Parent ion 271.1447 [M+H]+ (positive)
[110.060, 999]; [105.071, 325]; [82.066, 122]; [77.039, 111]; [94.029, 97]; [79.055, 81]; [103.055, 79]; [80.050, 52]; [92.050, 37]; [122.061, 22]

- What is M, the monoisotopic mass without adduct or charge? 270.1368
- Possible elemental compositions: C16H18N2O2 (+2.2 ppm), C8H22N4O4S (+4.6 ppm), C12H24ClFO3 (-8.8 ppm); 19 CHNOPSFCl formulas within 10 ppm
- What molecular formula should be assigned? C16H18N2O2
- Which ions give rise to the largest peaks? 110.060 C6H8NO+, 105.071 C8H9+, 94.029 C5H4NO+, 82.066 C5H8N+, 77.039 C6H5+
- Informative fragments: 77.039 = phenyl
- What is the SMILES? Cc1ccc(OCC(=O)NCc2ccccc2C)cn1
- Which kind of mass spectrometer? Bruker timsTOF Pro 2
- Collision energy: 60 eV
- CCS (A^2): 160.9
